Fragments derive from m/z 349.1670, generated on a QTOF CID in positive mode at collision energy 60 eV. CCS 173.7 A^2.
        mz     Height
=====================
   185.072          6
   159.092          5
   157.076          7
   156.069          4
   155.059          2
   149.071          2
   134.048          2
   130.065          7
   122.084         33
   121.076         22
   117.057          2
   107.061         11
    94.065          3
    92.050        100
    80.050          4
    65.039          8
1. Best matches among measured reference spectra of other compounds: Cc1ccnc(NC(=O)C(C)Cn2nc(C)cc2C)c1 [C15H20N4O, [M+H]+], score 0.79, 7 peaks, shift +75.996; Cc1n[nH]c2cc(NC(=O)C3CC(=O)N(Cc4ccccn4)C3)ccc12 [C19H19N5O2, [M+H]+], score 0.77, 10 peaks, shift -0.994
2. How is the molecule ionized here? [M+H]+
3. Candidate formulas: C13H25F4N2O2P (+2.1 ppm), C11H22FN8O2P (+2.8 ppm), C20H20N4O2 (+3.2 ppm), C10H26F2N6OS2 (+5.6 ppm), C9H26ClFN8OS (-7.4 ppm); 59 CHNOPSFCl formulas within 10 ppm
4. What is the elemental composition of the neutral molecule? C20H20N4O2
5. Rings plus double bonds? 13
6. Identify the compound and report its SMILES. CC(=O)N(C)c1ccc(NC(=O)c2cccn2Cc2cccnc2)cc1
